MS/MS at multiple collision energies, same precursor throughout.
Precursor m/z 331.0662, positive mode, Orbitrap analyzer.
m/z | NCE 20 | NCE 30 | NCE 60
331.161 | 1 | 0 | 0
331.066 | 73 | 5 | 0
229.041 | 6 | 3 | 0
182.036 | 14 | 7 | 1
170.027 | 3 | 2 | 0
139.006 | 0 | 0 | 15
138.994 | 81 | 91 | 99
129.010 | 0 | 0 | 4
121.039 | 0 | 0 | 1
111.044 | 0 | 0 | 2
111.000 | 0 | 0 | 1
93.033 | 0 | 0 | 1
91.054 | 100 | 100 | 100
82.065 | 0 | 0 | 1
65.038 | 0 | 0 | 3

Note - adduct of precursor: [M+H]+. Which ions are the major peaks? 182.036 C9H9ClNO+, 138.994 C7H4ClO+, 91.054 C7H7+. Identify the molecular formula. C17H15ClN2OS. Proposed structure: O=C(c1ccccc1Cl)N1CCN=C1SCc1ccccc1.
